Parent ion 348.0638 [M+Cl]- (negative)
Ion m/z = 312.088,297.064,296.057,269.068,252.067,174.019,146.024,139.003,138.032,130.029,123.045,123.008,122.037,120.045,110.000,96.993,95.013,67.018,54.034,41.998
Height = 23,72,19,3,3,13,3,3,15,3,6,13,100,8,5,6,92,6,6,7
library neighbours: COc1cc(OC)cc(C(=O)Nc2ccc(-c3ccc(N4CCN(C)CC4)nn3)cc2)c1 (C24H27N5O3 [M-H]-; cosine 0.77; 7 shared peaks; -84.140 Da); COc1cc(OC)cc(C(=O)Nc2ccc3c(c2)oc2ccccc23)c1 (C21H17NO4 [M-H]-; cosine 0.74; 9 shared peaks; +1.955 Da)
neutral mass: 313.0950
formula: C17H15NO5
fragments: 312.088 C17H14NO5-; 297.064 C16H11NO5-; 296.057 C16H10NO5-; 174.019 C9H4NO3-; 120.045 C7H6NO-
neutral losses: ClH (hydrogen chloride) to 312.088
smiles: COc1cc(OC)cc(C(=O)Nc2ccc3c(c2)COC3=O)c1
instrument: Orbitrap ID-X
collision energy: NCE 60
